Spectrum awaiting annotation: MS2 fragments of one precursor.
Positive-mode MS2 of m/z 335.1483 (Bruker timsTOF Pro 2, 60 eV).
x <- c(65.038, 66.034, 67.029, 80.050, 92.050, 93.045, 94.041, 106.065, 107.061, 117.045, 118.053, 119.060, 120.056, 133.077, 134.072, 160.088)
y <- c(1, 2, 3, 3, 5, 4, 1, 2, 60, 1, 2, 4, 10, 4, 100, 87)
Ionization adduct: [M+H]+
Anyone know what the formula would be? C17H17F3N4
Molecular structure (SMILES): Cc1cc(C)n2cc(CNc3cccc(CC(F)(F)F)c3)nc2n1
Name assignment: N-({5,7-dimethylimidazo[1,2-a]pyrimidin-2-yl}methyl)-3-(2,2,2-trifluoroethyl)aniline
